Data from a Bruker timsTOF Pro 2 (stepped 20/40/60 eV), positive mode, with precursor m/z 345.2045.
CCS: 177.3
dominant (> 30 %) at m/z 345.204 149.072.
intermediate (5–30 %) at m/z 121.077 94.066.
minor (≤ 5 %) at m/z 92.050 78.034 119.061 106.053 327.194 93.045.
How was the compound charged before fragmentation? [M+H]+. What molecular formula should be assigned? C17H24N6O2. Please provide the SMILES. CN(C)c1ccncc1C(=O)NCC1CC(c2nncn2C)CC1O.
